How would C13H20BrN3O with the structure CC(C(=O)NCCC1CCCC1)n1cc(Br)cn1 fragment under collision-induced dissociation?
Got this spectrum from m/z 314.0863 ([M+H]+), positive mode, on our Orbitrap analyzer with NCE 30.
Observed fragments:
```
55.0542:4 C4H7+
58.0650:15 C3H8N+
95.0854:5 C7H11+
97.1011:5 C7H13+
121.1011:2
140.1433:52 C9H18N+
168.1384:7 C10H18NO+
172.9709:100 C5H6BrN2+
314.0865:11 C13H21BrN3O+
```
